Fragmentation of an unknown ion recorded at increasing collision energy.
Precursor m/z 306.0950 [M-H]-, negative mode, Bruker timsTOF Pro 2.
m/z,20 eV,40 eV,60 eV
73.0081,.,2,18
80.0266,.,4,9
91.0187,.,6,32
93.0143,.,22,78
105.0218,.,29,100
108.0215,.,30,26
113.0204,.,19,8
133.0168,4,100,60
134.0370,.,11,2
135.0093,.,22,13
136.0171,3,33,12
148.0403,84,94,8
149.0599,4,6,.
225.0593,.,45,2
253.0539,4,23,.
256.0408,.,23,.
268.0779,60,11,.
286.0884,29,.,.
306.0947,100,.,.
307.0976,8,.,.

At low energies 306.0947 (C16H14F2NO3-) dominates the spectrum; 105.0218 (C6H3NO-) does so at high energies.
{"fragments": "286.0884 C16H13FNO3-; 268.0779 C16H11FNO2-; 256.0408 C14H7FNO3-; 253.0539 C15H8FNO2-; 225.0593 C14H8FNO-; 148.0403 C8H6NO2-; 135.0093 C7H3O3-; 134.0370 C8H6O2-", "formula": "C16H15F2NO3", "smiles": "COc1ccc(C(=O)NC(C)c2ccc(F)cc2F)c(O)c1"}
